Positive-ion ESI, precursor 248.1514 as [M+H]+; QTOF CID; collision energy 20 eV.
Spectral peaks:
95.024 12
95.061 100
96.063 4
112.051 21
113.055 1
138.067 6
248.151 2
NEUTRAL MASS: 247.1433
FORMULA: C12H17N5O
PRECURSOR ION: C12H18N5O+
FRAGMENTS: 138.067 C6H8N3O+; 112.051 C4H6N3O+; 95.061 C5H7N2+; 95.024 C4H3N2O+
GROUPS: amide, pyrazole
NAME: 1-(propan-2-yl)-N-[1-(1H-pyrazol-4-yl)ethyl]-1H-pyrazole-5-carboxamide
SMILES: CC(NC(=O)c1ccnn1C(C)C)c1cn[nH]c1
